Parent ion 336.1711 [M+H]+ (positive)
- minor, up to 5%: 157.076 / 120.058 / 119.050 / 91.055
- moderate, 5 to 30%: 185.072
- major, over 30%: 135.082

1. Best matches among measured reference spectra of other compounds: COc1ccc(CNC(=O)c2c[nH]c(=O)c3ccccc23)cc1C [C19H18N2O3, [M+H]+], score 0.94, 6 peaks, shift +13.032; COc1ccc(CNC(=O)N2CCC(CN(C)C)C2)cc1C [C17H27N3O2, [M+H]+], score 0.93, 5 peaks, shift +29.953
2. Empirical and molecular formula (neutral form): C20H21N3O2
3. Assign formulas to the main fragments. 185.072 C11H9N2O+, 135.082 C9H11O+, 91.055 C7H7+
4. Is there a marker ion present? 91.055 = benzyl/tropylium
5. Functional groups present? amide; methoxy; benzene ring; pyrazole
6. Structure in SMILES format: COc1ccc(CNC(=O)c2ccc(-n3cc(C)cn3)cc2)cc1C
7. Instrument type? Bruker timsTOF Pro 2
8. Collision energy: 40 eV
9. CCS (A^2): 190.8
